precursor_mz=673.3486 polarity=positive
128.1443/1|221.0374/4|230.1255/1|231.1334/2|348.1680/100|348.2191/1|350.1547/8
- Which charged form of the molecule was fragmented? [2M+Na]+
- Which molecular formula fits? C19H23N3O2
- Putative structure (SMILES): c12ccccc1OCC2NC(=O)c1cnn(CC(C)C)c1C1CC1
- Proper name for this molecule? 5-cyclopropyl-N-(2,3-dihydro-1-benzofuran-3-yl)-1-(2-methylpropyl)-1H-pyrazole-4-carboxamide
- Instrument: Bruker timsTOF Pro 2
- CE: 60 eV
- CCS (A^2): 261.2
